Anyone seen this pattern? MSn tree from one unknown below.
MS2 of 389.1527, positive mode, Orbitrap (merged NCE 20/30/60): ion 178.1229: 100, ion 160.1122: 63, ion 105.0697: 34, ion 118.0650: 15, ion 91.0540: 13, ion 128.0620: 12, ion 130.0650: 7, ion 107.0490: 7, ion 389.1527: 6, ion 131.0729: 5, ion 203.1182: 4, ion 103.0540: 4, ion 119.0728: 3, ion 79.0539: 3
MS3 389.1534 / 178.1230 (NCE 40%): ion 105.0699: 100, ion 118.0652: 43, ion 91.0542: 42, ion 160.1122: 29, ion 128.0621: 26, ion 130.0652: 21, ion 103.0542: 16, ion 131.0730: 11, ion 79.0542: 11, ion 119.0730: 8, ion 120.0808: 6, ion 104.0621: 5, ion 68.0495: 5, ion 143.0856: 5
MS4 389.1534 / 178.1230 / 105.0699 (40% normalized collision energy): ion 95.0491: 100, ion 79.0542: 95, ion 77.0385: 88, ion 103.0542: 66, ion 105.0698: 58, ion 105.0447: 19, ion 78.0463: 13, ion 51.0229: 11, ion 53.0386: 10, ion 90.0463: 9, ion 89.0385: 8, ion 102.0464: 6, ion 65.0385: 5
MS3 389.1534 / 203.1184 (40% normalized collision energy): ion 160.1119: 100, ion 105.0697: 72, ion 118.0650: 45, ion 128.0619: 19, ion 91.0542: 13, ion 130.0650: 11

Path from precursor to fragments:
C20H25N2O4S+, minus C9H9NO3S gives C11H16NO+, minus C3H7NO gives C8H9+
C20H25N2O4S+, minus C8H10O3S gives C12H15N2O+
1. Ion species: [M+H]+
2. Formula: C20H24N2O4S
3. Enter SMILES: CC1CN(C(=O)NCc2ccc(S(C)(=O)=O)cc2)CC(c2ccccc2)O1
